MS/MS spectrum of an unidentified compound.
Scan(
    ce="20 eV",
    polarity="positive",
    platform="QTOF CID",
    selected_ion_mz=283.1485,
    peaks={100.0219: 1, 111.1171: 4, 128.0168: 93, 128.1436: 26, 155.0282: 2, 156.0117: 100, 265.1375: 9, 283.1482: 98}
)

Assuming [M+H]+, what neutral mass results? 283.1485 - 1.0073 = 282.1412 Da.
10 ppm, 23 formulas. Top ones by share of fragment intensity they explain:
C12H16F2N6 +2.7 ppm, 44%
C14H22N2O2S +3.6 ppm, 99%
C10H22N2O7 -5.2 ppm, 13%
C9H23ClN6S +6.7 ppm, 14%
C7H19FN8OS +9.1 ppm, 40%
C14H22N2O2S accounts for m/z 128.1436 as C8H18N+, something the runner-up C12H16F2N6 cannot do.
Final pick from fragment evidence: C14H22N2O2S, at +3.6 ppm, RDBE 5.
Given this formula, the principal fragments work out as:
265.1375 C14H21N2OS+, loss of water (H2O)
156.0117 C6H6NO2S+, loss of C8H17N
128.1436 C8H18N+, loss of C6H5NO2S
128.0168 C5H6NOS+, loss of C9H17NO
111.1171 C8H15+, loss of C6H8N2O2S
Each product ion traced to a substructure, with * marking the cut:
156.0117 *C(=O)CSCc1ccon1
128.1436 *NCCC1CCCCC1
128.0168 *CSCc1ccon1
111.1171 *CCC1CCCCC1
Annotation: O=C(CSCc1ccon1)NCCC1CCCCC1, C14H22N2O2S
